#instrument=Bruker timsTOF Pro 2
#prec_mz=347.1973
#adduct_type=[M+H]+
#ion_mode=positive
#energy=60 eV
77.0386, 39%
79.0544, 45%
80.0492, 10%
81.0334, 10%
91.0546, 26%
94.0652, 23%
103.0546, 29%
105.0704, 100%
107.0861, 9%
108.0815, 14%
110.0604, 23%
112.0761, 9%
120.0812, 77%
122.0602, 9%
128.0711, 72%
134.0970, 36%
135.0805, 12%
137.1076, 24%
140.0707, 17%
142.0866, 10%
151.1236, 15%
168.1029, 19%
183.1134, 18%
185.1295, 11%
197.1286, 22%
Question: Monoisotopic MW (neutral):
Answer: 346.1893
Question: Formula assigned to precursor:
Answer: C19H27N2O4+
Question: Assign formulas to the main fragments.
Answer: 128.0711 C6H10NO2+, 120.0812 C8H10N+, 105.0704 C8H9+
Question: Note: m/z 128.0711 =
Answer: C6H10NO2+
Question: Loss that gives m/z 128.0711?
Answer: C13H17NO2
Question: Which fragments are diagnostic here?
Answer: 77.0386 = phenyl
Question: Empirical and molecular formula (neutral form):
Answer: C19H26N2O4
Question: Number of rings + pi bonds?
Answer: 8
Question: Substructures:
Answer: amide, lactam, alcohol, benzene ring, piperidine
Question: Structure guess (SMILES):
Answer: Cc1cc(C)cc(OCC(=O)N2CCC3(CC2)CC(O)CNC3=O)c1
